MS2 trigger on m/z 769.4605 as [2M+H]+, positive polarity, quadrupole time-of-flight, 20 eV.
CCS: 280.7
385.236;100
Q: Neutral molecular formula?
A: C20H28N6O2
